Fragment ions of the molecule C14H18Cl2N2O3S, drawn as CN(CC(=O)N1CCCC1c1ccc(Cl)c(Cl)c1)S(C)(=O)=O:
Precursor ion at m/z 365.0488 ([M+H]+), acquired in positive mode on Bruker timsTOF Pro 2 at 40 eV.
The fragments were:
peakList = [
    (122.028,100,"C3H8NO2S+"),
    (164.039,21,"C5H10NO3S+"),
    (199.008,16,"C10H9Cl2+"),
    (163.032,9),
    (129.071,9,"C10H9+"),
    (244.030,5,"C11H12Cl2NO+")
]
CCS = 179.6
